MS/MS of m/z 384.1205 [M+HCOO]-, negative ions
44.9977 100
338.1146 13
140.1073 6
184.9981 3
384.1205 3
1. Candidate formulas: C16H19F2N3OS (+1.8 ppm), C10H21N5O6S (+3.1 ppm), C17H22ClNO4 (-4.2 ppm), C10H21F4N3O3S (-4.9 ppm); 29 CHNOPSFCl formulas within 5 ppm
2. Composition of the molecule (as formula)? C16H19F2N3OS
3. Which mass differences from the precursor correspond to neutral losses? CH2O2 (formic acid from the adduct) to 338.1146
4. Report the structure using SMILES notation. CC(C)(C)NC(=O)C1CCN(c2nc3c(F)cc(F)cc3s2)C1
5. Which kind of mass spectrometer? Orbitrap ID-X
6. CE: NCE 15/20/60 merged
